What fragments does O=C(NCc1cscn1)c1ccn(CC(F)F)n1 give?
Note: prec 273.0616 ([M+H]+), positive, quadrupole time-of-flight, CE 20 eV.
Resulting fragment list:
ProductMz,Abund
70.9961,0.03
98.0065,1.00
159.0372,0.31
255.0523,0.25
256.0376,0.31
273.0625,0.57
CCS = 158.4
